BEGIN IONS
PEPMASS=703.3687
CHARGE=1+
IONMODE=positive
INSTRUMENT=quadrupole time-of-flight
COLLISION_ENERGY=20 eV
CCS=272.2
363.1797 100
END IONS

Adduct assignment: [2M+Na]+. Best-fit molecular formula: C19H24N4O2. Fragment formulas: 363.1797 C19H24N4NaO2+.
